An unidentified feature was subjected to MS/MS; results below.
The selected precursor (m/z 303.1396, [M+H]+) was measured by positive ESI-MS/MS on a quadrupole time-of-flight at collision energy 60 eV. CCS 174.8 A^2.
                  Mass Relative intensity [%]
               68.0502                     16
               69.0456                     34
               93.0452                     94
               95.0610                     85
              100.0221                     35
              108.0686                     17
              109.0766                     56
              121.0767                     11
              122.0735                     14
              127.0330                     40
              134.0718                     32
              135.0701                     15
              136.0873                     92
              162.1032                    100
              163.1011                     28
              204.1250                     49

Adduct [M+H]+ -> M = 303.1396 - 1.0073 = 302.1323 Da
There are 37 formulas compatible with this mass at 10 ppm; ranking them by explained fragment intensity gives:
C11H19FN6OS -0.6 ppm, 100%
C13H23ClN4S -2.9 ppm, 100%
C13H22N2O4S +7.6 ppm, 100%
C14H18N6S +3.2 ppm, 98%
C12H20FN4O2P +5.1 ppm, 95%
Coverage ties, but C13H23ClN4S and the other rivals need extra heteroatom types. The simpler C14H18N6S is right (+3.2 ppm; RDBE 9).
Going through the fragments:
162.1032 C9H12N3+, loss of C5H7N3S
136.0873 C7H10N3+, loss of C7H9N3S
134.0718 C7H8N3+, loss of C7H11N3S
127.0330 C5H7N2S+, loss of C9H12N4
121.0767 C7H9N2+, loss of C7H10N4S
95.0610 C5H7N2+, loss of C9H12N4S
93.0452 C5H5N2+, loss of C9H14N4S
68.0502 C4H6N+, loss of C10H13N5S
Candidate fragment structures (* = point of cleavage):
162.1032 *CCN(CC*)c1ccnc(C)n1
127.0330 *c1nc(C2CC2)ns1
95.0610 *c1ccnc(C)n1
93.0452 *c1ccnc(C)n1
Structure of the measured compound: 4-[4-(3-cyclopropyl-1,2,4-thiadiazol-5-yl)piperazin-1-yl]-2-methylpyrimidine, C14H18N6S, Cc1nccc(N2CCN(c3nc(C4CC4)ns3)CC2)n1.
